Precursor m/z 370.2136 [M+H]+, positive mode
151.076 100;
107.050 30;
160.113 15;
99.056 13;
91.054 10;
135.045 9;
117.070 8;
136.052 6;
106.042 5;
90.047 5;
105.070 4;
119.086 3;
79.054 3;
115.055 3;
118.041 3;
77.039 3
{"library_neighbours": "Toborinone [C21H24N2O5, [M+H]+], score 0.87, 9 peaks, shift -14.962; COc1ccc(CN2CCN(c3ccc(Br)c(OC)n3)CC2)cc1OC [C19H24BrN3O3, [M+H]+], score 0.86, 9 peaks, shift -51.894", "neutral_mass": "369.2052", "candidate_formulas": "C21H27N3O3 (+2.9 ppm), C17H31F3NO2P (+5.1 ppm), C15H28N7O2P (+5.7 ppm), C15H32ClN3O5 (+8.9 ppm); 44 CHNOPSFCl formulas within 10 ppm", "formula": "C21H27N3O3", "groups": "methoxy; tertiary amine; urea; benzene ring", "smiles": "COc1ccc(CNC(=O)NCCN2CCc3ccccc3C2)cc1OC", "name": "3-[(3,4-dimethoxyphenyl)methyl]-1-[2-(1,2,3,4-tetrahydroisoquinolin-2-yl)ethyl]urea", "instrument": "Bruker timsTOF Pro 2", "collision_energy": "60 eV", "ccs": "191.8"}
